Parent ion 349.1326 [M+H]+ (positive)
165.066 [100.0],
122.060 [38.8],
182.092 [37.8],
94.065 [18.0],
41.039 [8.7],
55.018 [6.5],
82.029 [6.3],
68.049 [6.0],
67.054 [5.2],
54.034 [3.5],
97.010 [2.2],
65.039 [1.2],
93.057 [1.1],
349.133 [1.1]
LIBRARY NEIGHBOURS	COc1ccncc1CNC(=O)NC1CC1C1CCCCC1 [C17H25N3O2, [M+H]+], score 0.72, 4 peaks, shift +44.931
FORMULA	C16H20N4O3S
FRAGMENTS	182.092 C8H12N3O2+, 165.066 C8H9N2O2+, 82.029 C4H4NO+, 55.018 C3H3O+, 41.039 C3H5+
SMILES	CC(Cc1ccsc1)NC(=O)NCc1cn(C2CC2)c(=O)[nH]c1=O
INSTRUMENT	Orbitrap ID-X, MSn scans merged into one pseudo-MS2
COLLISION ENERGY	NCE 15/20/40/60 merged
